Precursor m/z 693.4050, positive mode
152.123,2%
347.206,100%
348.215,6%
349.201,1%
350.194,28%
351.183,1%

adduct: [2M+H]+
neutral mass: 346.1980
formula: C16H25F3N4O
precursor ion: C32H51F6N8O2+
fragments: 347.206 C16H26F3N4O+
smiles: Cn1cc(C2CCN(C(=O)NC(CC(C)(C)C)C(F)(F)F)C2)cn1
instrument: Bruker timsTOF Pro 2
collision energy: 40 eV
ccs: 262.5
